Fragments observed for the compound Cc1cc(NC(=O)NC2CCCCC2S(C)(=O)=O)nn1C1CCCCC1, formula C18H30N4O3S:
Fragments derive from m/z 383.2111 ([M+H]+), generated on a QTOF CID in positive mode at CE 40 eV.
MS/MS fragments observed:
Peak m/z	Int.	label
81.0011	14	CH5O2S+
81.0703	40	C6H9+
98.0716	78	C4H8N3+
98.0970	14	C6H12N+
124.0508	100	C5H6N3O+
178.0899	84	C7H16NO2S+
180.1497	50	C10H18N3+
206.1291	41	C11H16N3O+
CCS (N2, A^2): 196.8
